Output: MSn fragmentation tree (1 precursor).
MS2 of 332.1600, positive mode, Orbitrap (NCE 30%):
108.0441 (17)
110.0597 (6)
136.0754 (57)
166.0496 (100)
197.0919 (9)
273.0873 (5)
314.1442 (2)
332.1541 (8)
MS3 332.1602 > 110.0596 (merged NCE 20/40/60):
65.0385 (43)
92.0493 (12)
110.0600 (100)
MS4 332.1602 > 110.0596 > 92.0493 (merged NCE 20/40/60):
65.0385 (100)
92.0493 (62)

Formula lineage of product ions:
C17H22N3O4+ -(C11H14N2O3)-> C6H8NO+ -(H2O)-> C6H6N+
ADDUCT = [M+H]+
FORMULA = C17H21N3O4
SMILES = CCOc1ncccc1CN(C)C(=O)c1ccc(OC)nc1OC
